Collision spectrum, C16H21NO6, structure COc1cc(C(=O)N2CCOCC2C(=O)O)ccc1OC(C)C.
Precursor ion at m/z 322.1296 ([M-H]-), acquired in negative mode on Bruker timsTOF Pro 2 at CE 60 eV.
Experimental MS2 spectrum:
79.018 <7> 107.014 <100> 122.037 <58> 150.068 <11> 165.092 <3>
